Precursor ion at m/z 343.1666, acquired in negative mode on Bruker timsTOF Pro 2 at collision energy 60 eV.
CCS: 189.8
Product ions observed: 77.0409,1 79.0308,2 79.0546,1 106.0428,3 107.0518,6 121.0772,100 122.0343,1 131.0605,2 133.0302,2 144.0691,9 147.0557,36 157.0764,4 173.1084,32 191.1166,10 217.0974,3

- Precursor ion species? [M-H]-
- Deduce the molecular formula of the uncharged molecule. C19H24N2O4
- Which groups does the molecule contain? carboxylic acid, amide, benzene ring
- Structure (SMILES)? CCCC(=O)Nc1cccc(NC(=O)C2CC=CCC2C(=O)O)c1C
- What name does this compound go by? 6-[(3-butanamido-2-methylphenyl)carbamoyl]cyclohex-3-ene-1-carboxylic acid
